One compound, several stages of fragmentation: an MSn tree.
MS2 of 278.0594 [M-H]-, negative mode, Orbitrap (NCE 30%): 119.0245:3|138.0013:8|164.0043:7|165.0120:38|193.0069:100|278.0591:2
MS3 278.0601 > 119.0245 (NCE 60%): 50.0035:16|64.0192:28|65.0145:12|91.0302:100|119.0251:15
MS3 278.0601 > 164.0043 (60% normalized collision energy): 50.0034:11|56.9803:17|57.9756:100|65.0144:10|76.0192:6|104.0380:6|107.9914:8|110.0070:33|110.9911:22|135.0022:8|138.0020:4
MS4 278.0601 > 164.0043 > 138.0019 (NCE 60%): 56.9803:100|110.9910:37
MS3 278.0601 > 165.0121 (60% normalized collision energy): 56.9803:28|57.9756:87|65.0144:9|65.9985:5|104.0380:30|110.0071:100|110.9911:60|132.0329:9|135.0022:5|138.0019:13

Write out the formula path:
C12H12N3O3S- -(C5H8NO2)-> C7H4N2OS- -(CN)-> C6H4NOS-
C12H12N3O3S- -(C5H7NO2)-> C7H5N2OS-
1. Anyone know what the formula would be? C12H13N3O3S
2. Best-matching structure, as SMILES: O1COc2cc3nc(NC(=O)NC(C)C)sc3cc21
